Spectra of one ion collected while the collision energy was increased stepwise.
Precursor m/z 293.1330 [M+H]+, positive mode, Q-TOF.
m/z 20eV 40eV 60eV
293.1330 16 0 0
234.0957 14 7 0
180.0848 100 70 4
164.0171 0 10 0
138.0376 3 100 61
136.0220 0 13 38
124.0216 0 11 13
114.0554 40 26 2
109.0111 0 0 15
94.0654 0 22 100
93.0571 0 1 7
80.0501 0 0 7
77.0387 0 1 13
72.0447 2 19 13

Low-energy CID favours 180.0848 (C10H14NS+), whereas high-energy CID favours 94.0654 (C6H8N+).
FORMULA: C15H20N2O2S
SMILES: CC(=O)NCCC(=O)N1CCC(C)Sc2ccccc21
